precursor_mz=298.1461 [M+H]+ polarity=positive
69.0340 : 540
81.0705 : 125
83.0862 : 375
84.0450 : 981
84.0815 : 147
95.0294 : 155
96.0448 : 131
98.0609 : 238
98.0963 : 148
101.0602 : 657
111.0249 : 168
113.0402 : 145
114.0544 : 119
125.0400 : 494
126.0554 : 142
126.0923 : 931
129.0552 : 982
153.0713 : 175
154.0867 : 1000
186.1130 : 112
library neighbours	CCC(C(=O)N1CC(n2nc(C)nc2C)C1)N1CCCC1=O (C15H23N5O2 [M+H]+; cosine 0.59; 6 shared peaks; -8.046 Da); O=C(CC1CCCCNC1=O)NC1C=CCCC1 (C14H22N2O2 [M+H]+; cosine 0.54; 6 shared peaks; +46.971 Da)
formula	C15H20FNO4
precursor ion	C15H21FNO4+
fragments	154.0867 C8H12NO2+, 129.0552 C6H9O3+, 126.0923 C7H12NO+, 101.0602 C5H9O2+, 84.0450 C4H6NO+
smiles	COC(=O)C(C)CC(=O)NCC(C)Oc1ccc(F)cc1
instrument	Bruker timsTOF Pro 2
collision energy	40 eV
ccs	170.2
